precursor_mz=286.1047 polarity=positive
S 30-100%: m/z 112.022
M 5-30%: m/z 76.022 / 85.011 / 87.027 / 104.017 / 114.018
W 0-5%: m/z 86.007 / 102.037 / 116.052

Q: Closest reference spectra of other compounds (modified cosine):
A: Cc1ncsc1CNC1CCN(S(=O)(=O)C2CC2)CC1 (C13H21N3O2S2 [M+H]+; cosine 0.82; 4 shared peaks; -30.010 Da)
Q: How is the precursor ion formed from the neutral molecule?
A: [M+H]+
Q: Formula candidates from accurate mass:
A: C12H19N3OS2 (+1.6 ppm), C11H15F4NO3 (-4.8 ppm), C11H16ClN5O2 (-6.4 ppm), C14H17F2NOS (-8.7 ppm), C16H15NO4 (-9.4 ppm); 33 CHNOPSFCl formulas within 10 ppm
Q: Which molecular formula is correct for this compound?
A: C12H19N3OS2
Q: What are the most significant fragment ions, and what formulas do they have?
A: 112.022 C5H6NS+, 104.017 C3H6NOS+, 87.027 C4H7S+, 85.011 C4H5S+, 76.022 C2H6NS+
Q: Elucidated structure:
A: N(C(=O)N1CCSC(C)C1C)C(C)c1nccs1
Q: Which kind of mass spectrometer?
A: Bruker timsTOF Pro 2
Q: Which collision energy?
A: 60 eV
Q: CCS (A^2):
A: 165.7
